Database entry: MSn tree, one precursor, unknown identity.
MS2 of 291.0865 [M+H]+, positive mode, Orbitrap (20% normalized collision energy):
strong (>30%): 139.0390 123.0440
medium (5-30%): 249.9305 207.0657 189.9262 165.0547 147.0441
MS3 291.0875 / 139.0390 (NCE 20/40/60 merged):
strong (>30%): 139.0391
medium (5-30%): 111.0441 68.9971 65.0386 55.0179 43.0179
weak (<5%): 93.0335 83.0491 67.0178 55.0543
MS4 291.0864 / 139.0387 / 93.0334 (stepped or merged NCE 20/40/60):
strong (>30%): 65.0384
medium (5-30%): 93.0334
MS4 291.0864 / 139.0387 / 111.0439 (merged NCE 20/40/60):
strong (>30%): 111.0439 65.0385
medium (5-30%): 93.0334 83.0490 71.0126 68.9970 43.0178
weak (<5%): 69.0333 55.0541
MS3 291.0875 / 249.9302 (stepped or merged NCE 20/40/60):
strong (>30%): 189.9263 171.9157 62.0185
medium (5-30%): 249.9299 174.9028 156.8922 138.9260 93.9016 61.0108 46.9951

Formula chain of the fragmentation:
C15H15O6+, minus C8H8O3 gives C7H7O3+, minus CH2O2 gives C6H5O+
C15H15O6+, minus C8H8O3 gives C7H7O3+, minus CO gives C6H7O2+
- So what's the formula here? C15H14O6
- State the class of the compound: Flavans
- Biosynthetic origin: Shikimates and Phenylpropanoids / Flavonoids / Flavan-3-ols
- Can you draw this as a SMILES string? Oc1cc(O)c2c(c1)OC(c1ccc(O)c(O)c1)C(O)C2
- List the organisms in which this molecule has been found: Camellia sinensis, Vitis vinifera, Malus pumila and 507 more
